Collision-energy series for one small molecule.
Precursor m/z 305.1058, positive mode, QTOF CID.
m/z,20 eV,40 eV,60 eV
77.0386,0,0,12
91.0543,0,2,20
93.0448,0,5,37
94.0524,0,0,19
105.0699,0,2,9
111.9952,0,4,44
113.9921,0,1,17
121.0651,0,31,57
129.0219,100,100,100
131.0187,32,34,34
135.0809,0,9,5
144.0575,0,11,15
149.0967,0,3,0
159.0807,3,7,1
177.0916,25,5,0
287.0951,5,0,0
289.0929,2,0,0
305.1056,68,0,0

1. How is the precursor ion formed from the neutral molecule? [M+H]+
2. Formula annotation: C16H17ClN2O2
3. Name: N-(3-chloropyridin-2-yl)-4-(4-methoxyphenyl)butanamide
4. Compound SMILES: COc1ccc(CCCC(=O)Nc2ncccc2Cl)cc1
